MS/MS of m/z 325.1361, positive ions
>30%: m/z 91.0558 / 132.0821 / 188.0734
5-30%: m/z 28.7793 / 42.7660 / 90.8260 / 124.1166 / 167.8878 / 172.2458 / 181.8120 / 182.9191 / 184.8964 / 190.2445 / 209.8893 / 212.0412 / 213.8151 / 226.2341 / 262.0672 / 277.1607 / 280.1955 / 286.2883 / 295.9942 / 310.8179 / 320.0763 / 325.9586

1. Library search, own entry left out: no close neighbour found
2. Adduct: [M+H]+
3. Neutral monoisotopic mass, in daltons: 324.1285
4. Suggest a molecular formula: C16H18F2N2O3
5. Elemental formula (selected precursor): C16H19F2N2O3+
6. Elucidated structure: O=C1c2ccccc2CCN1CC(=O)N1CC(F)(F)CC1CO
7. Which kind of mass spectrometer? Bruker timsTOF Pro 2
8. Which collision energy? stepped 20/40/60 eV
9. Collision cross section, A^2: 249.6
